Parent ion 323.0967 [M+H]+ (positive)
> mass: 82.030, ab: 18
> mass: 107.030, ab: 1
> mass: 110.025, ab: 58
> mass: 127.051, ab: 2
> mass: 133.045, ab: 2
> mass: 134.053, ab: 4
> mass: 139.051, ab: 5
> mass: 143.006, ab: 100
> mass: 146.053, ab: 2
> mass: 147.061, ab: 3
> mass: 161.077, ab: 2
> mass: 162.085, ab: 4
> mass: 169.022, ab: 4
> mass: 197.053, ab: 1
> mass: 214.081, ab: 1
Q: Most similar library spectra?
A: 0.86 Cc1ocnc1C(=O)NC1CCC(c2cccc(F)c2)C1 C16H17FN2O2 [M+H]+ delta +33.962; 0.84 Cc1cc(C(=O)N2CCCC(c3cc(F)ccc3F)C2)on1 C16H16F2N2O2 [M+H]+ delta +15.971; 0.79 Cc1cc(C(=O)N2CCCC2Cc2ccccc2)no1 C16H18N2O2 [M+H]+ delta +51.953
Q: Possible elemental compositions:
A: C8H18Cl2F2N6O (+2.2 ppm), C9H15F5N4OS (+2.3 ppm), C16H16ClFN2O2 (+3.1 ppm), C15H19N2O2PS (-3.3 ppm), C14H20F2O2S2 (+6.7 ppm); 72 CHNOPSFCl formulas within 10 ppm
Q: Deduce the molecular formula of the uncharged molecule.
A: C16H16ClFN2O2
Q: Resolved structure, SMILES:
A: Cc1cc(C(=O)N2CCCC2Cc2c(F)cccc2Cl)on1
Q: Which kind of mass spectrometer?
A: Bruker timsTOF Pro 2
Q: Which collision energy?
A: 40 eV
Q: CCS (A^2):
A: 162.9
